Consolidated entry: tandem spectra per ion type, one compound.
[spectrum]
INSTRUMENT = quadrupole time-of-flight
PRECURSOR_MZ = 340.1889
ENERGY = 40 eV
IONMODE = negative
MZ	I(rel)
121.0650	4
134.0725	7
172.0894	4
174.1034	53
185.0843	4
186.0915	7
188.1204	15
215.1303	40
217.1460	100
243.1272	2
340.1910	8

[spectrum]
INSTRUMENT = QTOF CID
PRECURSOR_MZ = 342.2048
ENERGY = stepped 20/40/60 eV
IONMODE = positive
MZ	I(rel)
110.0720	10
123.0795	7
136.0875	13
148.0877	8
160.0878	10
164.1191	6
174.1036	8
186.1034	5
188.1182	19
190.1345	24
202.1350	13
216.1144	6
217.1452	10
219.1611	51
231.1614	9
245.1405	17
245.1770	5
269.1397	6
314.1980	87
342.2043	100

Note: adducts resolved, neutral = 341.1962 from 340.1889 as [M-H]-; 341.1975 from 342.2048 as [M+H]+.
{"formula": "C17H23N7O", "fragments": "from the [M+H]+ precursor, 245.1405 C13H17N4O+; 219.1611 C12H19N4+; 202.1350 C12H16N3+; 190.1345 C11H16N3+; 188.1182 C11H14N3+", "smiles": "CCn1nncc1C(=O)N1CC(c2nc(C3CC3)n[nH]2)C(C2CC2)C1"}
